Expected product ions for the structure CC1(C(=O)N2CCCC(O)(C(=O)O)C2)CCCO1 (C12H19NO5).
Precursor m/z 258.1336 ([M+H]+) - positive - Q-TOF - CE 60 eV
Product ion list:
65.040:2 67.043:7 67.055:4 68.051:3 80.050:4 82.066:23 83.074:7 85.066:100 94.066:3 100.039:2 100.076:16 110.061:12 128.071:4
